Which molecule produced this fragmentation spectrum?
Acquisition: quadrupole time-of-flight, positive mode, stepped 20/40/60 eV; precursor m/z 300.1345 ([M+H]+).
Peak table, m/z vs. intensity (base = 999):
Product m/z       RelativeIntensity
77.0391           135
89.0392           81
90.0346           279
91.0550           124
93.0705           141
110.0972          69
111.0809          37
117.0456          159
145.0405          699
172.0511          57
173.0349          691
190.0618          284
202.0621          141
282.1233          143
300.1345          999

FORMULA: C16H17N3O3
SMILES: O=C(NCC1CC2CCC1O2)c1n[nH]c2ccccc2c1=O
